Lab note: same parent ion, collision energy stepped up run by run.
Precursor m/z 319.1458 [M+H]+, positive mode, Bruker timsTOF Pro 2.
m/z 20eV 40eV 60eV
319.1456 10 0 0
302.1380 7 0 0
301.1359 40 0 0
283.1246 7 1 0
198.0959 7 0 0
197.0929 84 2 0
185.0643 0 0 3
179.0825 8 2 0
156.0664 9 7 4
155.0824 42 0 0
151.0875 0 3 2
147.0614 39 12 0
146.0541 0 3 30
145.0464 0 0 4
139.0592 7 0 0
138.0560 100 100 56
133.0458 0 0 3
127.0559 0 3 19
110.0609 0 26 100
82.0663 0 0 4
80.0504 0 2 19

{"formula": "C17H19FN2O3", "smiles": "CCCc1nc(C(=O)N2CC(O)CC2c2cccc(F)c2)co1"}
